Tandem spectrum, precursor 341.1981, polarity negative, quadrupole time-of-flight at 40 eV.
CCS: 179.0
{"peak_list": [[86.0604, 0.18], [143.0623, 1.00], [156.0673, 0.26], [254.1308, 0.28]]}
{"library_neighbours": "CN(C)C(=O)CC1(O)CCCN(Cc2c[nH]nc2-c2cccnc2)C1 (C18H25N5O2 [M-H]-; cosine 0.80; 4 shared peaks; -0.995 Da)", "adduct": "[M-H]-", "formula": "C19H26N4O2", "fragments": "254.1308 C15H16N3O-; 143.0623 C9H7N2-; 86.0604 C4H8NO-", "smiles": "CN(C)C(=O)CC1(O)CCCN(Cc2c[nH]nc2-c2ccccc2)C1"}
